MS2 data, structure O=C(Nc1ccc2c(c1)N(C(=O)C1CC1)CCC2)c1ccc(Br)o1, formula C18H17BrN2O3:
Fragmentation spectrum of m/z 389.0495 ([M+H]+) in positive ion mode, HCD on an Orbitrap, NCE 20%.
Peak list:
Peak m/z | Height (%) | assignment
:-: | :-: | :-:
69.0333 | 3 | C4H5O+
172.9233 | 2 | C5H2BrO2+
215.1180 | 5 | C13H15N2O+
225.1020 | 3 | C14H13N2O+
241.0972 | 9 | C14H13N2O2+
243.1127 | 30 | C14H15N2O2+
309.1234 | 7 | C18H17N2O3+
321.0231 | 15 | C14H14BrN2O2+
389.0493 | 100 | C18H18BrN2O3+
